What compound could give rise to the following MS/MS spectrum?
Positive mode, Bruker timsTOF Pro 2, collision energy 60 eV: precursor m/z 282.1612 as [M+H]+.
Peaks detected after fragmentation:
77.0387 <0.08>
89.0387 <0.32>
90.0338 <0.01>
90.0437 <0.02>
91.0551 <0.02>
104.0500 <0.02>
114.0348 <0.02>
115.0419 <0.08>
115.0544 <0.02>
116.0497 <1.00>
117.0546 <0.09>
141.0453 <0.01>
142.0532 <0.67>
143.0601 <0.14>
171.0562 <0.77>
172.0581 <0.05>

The [M+H]+ assignment implies a neutral mass of 282.1612 - 1.0073 = 281.1539 Da.
For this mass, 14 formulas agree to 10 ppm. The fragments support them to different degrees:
C14H20FN3O2 -0.1 ppm, 50%
C17H19N3O +4.0 ppm, 95%
C7H17F2N9O +5.4 ppm, 61%
C9H23N5O3S +6.3 ppm, 51%
C10H16FN9 +9.4 ppm, 71%
Evidence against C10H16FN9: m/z 171.0562 is matched only by C10H7N2O+ from C17H19N3O.
The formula C17H19N3O best accounts for the observed fragments, at +4.0 ppm and RDBE 10.
Fragment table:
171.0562 C10H7N2O+, loss of C7H13N
142.0532 C9H6N2+, loss of C8H14NO
77.0387 C6H5+, loss of C11H15N3O; phenyl
Substructure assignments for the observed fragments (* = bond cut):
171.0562 *C(=O)c1ccn(-c2ccccc2)n1
142.0532 *c1ccn(-c2ccccc2)n1
77.0387 *c1ccccc1
So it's C(=O)(c1ccn(-c2ccccc2)n1)N1CCCC12CCC2, which fits C17H19N3O.
